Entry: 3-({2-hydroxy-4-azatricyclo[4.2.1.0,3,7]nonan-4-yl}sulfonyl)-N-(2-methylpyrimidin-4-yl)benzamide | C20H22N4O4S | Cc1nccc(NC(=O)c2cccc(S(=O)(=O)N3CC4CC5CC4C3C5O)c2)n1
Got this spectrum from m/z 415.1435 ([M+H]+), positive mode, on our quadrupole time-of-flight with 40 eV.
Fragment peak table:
(121.089,100) <C8H11N+>
(111.056,99)
(252.033,90)
(213.090,75)
(184.991,41)
(120.081,35) <C8H10N+>
(121.029,33)
(343.087,30) <C16H15N4O3S+>
(212.083,28) <C12H10N3O+>
(397.134,26) <C20H21N4O3S+>
(171.056,24)
(306.080,17) <C15H16NO4S+>
(415.145,16) <C20H23N4O4S+>
(168.996,16) <C7H5O3S+>
(264.033,12)
(234.023,11)
(278.060,11)
(106.066,10) <C7H8N+>
(93.071,9) <C7H9+>
(288.070,9) <C15H14NO3S+>
